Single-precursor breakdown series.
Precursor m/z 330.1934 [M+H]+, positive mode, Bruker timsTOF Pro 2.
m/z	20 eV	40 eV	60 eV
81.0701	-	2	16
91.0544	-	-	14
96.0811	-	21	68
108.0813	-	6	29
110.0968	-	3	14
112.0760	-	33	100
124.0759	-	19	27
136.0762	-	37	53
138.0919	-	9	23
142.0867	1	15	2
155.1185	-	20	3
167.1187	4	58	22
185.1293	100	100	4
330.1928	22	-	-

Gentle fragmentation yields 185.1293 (C9H17N2O2+) as the main ion, while stronger fragmentation makes 112.0760 (C6H10NO+) the main ion.
Q: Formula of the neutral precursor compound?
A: C17H23N5O2
Q: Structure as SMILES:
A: CNC(=O)CC1(O)CCCN(Cc2nncn2-c2ccccc2)C1
